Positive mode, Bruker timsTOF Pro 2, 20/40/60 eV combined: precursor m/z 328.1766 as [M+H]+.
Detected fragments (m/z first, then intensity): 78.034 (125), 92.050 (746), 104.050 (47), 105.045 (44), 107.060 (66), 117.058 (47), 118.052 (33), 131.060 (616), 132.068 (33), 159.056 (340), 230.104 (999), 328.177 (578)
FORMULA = C17H21N5O2
GROUPS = amide, pyridine, morpholine
SMILES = n1ccccc1Cn1cc(C(=O)N2CCOCC2(C)C2CC2)nn1
NAME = 3-cyclopropyl-3-methyl-4-{1-[(pyridin-2-yl)methyl]-1H-1,2,3-triazole-4-carbonyl}morpholine
